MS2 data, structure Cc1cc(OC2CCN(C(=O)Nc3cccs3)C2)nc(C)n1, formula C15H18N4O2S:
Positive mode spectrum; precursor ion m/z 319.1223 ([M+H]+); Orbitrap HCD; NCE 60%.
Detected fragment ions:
strong (>30%): 70.0647 [C4H8N+] 125.0705 [C6H9N2O+] 84.0440 [C4H6NO+]
medium (5-30%): 96.0440 [C5H6NO+] 42.0337 [C2H4N+]
weak (<5%): 68.0491 [C4H6N+] 41.0384 [C3H5+] 69.0331 [C4H5O+]
